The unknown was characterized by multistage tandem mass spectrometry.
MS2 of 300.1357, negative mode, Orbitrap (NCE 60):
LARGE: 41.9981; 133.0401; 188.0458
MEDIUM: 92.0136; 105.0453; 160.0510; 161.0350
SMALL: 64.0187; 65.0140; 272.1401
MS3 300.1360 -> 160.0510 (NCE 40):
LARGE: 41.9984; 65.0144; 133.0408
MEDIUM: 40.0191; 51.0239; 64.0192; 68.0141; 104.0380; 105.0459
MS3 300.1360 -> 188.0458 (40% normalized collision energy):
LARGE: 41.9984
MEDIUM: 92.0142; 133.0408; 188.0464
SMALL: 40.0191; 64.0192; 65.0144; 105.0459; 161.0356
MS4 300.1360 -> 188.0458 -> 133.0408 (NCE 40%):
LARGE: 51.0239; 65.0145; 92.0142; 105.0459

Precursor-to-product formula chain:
C16H18N3O3- -(C8H12O2)-> C8H6N3O-
C16H18N3O3- -(C7H12O)-> C9H6N3O2- -(C2HNO)-> C7H5N2O-
1. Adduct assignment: [M-H]-
2. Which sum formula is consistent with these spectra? C16H19N3O3
3. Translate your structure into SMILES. c1cc(-c2cc(C(=O)N3CC(C4CCOCC4)C3)[nH]n2)co1
